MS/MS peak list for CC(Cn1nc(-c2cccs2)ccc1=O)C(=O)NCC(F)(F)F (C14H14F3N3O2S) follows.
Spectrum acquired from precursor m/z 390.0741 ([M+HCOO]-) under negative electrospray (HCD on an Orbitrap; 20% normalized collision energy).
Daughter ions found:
[44.9981]=100
[177.0131]=59
[344.0688]=51
